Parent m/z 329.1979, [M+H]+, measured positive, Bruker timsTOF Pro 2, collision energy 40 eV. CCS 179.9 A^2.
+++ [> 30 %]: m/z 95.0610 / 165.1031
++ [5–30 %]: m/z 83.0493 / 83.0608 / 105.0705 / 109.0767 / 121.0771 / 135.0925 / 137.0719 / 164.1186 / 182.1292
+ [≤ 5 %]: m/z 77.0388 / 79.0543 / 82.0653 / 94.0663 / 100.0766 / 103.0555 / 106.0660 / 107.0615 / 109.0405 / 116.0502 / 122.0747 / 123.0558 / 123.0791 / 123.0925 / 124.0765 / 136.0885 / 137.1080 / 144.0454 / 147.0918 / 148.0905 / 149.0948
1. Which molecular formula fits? C18H24N4O2
2. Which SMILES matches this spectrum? CC(NC(=O)NC1CCCOC1c1cnn(C)c1)c1ccccc1
3. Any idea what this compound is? 3-[(2R,3S)-2-(1-methyl-1H-pyrazol-4-yl)oxan-3-yl]-1-(1-phenylethyl)urea
